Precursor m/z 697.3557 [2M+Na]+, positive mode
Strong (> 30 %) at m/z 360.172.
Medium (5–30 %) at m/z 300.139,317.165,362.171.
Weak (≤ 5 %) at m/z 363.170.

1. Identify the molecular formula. C17H27N3O2S
2. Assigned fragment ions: 300.139 C16H23NNaOS+
3. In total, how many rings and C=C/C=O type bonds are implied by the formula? 6
4. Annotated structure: CCCC1CCCN(C(=O)CC(NC(N)=O)c2cccs2)CC1
5. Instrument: Bruker timsTOF Pro 2
6. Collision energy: 60 eV
7. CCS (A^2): 269.1
